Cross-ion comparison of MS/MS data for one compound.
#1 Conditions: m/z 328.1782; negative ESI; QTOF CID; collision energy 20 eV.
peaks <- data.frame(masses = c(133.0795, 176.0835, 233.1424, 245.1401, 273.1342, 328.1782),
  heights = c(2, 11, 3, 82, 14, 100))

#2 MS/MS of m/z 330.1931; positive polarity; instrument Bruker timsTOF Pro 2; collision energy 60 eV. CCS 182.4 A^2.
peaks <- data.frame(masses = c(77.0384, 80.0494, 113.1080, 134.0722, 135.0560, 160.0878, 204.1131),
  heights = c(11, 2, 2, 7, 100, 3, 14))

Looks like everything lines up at 329.1855 from 328.1782 as [M-H]-; 329.1858 from 330.1931 as [M+H]+ neutral.
{"formula": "C17H23N5O2", "fragments": "from the [M-H]- precursor, 273.1342 C14H17N4O2-, 245.1401 C13H17N4O-, 233.1424 C12H17N4O-, 176.0835 C9H10N3O-", "smiles": "C1CN(CC(=O)NCC#C)CCN(C(=O)c2n[nH]c3c2CCC3)C1"}
